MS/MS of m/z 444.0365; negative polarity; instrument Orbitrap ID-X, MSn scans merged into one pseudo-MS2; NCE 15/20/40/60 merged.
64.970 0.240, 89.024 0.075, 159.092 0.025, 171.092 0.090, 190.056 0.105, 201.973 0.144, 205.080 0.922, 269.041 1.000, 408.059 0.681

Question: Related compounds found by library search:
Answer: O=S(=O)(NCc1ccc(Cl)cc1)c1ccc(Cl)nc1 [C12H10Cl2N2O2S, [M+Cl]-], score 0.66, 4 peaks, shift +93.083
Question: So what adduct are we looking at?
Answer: [M+Cl]-
Question: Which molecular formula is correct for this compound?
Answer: C18H20ClN3O2S2
Question: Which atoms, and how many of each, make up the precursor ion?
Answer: C18H20Cl2N3O2S2-
Question: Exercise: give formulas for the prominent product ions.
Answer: 408.059 C18H19ClN3O2S2-; 201.973 C7H5ClNO2S-; 64.970 HO2S-
Question: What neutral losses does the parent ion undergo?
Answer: ClH (hydrogen chloride) to 408.059
Question: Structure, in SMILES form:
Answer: c1(-c2n[nH]c(C)c2C)c(C)sc(C)c1S(=O)(=O)NCc1ccc(Cl)cc1
Question: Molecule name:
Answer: N-[(4-CHLOROPHENYL)METHYL]-4-(3,4-DIMETHYL-1H-PYRAZOL-5-YL)-2,5-DIMETHYLTHIOPHENE-3-SULFONAMIDE
